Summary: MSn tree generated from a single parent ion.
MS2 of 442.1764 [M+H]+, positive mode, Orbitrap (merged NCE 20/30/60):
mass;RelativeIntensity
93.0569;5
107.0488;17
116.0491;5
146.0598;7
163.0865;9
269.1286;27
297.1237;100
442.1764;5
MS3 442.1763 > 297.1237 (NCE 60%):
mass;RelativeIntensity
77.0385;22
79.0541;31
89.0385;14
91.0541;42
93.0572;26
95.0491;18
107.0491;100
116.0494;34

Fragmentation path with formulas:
C26H24N3O4+ -(C9H7NO)-> C17H17N2O3+
{"formula": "C26H23N3O4", "smiles": "COc1ccc(C=NNC(=O)COc2ccccc2)cc1COc1cccc2cccnc12"}
